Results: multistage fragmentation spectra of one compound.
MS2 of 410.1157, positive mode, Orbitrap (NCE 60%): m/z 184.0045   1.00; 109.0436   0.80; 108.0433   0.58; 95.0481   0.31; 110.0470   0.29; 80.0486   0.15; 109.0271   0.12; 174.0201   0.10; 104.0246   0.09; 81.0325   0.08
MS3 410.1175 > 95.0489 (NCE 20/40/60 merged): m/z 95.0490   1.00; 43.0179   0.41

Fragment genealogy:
C21H20N3O4S+ -(C15H13N3O3S)-> C6H7O+
- Selected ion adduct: [M+H]+
- What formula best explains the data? C21H19N3O4S
- Predicted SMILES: Cc1ccc(-c2noc(-c3cccc(S(=O)(=O)NCc4ccc(C)o4)c3)n2)cc1
- Exam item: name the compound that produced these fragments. N-[(5-METHYLFURAN-2-YL)METHYL]-3-[3-(4-METHYLPHENYL)-1,2,4-OXADIAZOL-5-YL]BENZENE-1-SULFONAMIDE
